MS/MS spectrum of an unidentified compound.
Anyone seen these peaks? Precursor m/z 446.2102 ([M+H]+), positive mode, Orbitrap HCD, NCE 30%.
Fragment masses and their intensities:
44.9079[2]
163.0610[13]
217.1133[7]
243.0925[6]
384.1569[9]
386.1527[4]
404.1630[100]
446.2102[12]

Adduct [M+H]+ -> M = 446.2102 - 1.0073 = 445.2029 Da
Mass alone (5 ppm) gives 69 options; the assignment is C24H24FN7O, error +0.6 ppm, RDBE 16.
Annotated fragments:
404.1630 C21H19FN7O+, loss of propene (C3H6)
386.1527 C21H17FN7+, loss of C3H8O
384.1569 C21H18N7O+, loss of C3H7F
243.0925 C14H12FN2O+, loss of C10H13N5
217.1133 C13H14FN2+, loss of C11H11N5O
Hit: Selonsertib, C24H24FN7O, Cc1cc(F)c(C(=O)Nc2cccc(-c3nncn3C(C)C)n2)cc1-n1cnc(C2CC2)c1
State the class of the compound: Organoheterocyclic compounds > Azoles > Imidazoles
